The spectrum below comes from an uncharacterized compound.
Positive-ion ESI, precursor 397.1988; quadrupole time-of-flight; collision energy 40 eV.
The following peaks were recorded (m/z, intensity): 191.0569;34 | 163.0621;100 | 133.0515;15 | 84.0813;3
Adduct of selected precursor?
[M+H]+
Neutral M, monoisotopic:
396.1910
What's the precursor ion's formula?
C20H25N6O3+
MS2 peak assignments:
191.0569 C8H7N4O2+, 163.0621 C7H7N4O+, 133.0515 C6H5N4+, 84.0813 C5H10N+
Which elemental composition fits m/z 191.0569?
C8H7N4O2+
Determine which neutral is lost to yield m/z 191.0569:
C12H18N2O
Identify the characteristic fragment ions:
84.0813 = tetrahydropyridinium (piperidine type)
What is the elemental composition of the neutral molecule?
C20H24N6O3
Degree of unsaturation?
12
Functional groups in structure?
amide; methoxy; aniline nitrogen; benzene ring; piperidine; pyrazole; pyrimidine
Tentative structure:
n1(CC(=O)N2CCC(Nc3cccc(OC)c3)CC2)cnc2c(cnn2C)c1=O
Which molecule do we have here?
5-(2-{4-[(3-methoxyphenyl)amino]piperidin-1-yl}-2-oxoethyl)-1-methyl-1H,4H,5H-pyrazolo[3,4-d]pyrimidin-4-one
